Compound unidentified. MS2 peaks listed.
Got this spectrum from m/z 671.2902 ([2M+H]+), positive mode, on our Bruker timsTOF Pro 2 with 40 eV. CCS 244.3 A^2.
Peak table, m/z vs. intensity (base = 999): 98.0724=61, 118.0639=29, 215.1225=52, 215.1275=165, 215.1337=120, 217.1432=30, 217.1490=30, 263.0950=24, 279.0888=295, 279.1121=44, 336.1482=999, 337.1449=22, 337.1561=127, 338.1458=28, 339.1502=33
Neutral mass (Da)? 335.1416
Main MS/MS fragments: 98.0724 C4H8N3+
Candidate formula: C15H21N5O2S
Substructures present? aniline nitrogen, sulfonamide, benzene ring
Can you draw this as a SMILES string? CCc1nc(CNc2cccc(S(=O)(=O)NC3CC3)c2C)n[nH]1
